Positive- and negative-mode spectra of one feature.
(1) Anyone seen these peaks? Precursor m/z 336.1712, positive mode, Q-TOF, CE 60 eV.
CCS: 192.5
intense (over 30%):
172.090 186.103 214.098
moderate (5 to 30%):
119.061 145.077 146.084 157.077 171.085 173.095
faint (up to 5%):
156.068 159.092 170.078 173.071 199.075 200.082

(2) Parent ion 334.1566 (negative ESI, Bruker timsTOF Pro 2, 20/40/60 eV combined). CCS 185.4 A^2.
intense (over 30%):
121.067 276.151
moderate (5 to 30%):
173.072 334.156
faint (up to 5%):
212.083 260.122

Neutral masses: 335.1639 from 336.1712 as [M+H]+; 335.1639 from 334.1566 as [M-H]-.
Molecular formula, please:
C20H21N3O2
Annotate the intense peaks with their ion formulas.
from the [M+H]+ precursor, 214.098 C12H12N3O+, 186.103 C11H12N3+, 159.092 C10H11N2+, 157.077 C10H9N2+, 145.077 C9H9N2+
What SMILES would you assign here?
Cc1cccc(C)c1OCC(=O)Nc1cccc(-c2nccn2C)c1
